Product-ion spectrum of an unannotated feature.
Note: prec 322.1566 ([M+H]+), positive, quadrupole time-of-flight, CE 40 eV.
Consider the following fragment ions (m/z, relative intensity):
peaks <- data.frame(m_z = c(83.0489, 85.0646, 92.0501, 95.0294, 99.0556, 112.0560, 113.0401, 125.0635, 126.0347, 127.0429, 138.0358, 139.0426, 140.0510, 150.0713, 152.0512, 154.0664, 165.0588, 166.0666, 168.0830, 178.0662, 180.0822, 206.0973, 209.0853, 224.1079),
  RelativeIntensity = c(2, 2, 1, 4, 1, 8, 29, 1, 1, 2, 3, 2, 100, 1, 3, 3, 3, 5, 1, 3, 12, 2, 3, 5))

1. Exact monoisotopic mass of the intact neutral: 321.1489
2. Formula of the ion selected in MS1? C16H21FN3O3+
3. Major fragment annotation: 180.0822 C10H11FNO+, 140.0510 C7H7FNO+, 113.0401 C6H6FO+
4. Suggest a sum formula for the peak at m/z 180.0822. C10H11FNO+
5. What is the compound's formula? C16H20FN3O3
6. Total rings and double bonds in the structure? 8
7. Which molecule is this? N-[(3-ethyl-1,2,4-oxadiazol-5-yl)methyl]-5-fluoro-2-[(oxolan-2-yl)methoxy]aniline
8. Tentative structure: C(Nc1cc(F)ccc1OCC1CCCO1)c1nc(CC)no1
